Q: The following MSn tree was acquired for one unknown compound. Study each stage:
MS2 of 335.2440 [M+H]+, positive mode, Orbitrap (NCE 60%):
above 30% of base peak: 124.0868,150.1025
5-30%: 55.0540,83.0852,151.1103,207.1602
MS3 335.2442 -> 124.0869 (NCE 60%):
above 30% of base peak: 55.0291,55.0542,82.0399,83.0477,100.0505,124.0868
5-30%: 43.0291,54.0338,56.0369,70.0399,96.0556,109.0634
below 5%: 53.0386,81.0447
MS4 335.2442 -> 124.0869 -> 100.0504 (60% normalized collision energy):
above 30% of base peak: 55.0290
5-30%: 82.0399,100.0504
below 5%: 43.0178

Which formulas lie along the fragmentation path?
C18H31N4O2+ -(C12H21NO2)-> C6H10N3+
Question: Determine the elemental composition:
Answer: C18H30N4O2
Question: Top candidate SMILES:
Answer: CCC(OC1CCCCC1)C(=O)NC(C)c1nnc2n1CCCC2
